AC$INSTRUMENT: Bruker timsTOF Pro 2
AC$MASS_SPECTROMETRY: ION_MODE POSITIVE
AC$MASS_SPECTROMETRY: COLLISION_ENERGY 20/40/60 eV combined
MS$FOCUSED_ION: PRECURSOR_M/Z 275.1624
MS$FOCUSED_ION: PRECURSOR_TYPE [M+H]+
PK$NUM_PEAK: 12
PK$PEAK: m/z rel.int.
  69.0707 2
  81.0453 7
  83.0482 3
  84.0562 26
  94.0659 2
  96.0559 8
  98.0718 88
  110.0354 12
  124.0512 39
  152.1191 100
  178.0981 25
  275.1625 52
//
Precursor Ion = C13H19N6O+
Formula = C13H18N6O
Groups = urea; pyrazole
Smiles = Cn1ccc(NC(=O)Nc2cc(C3CCCC3)[nH]n2)n1
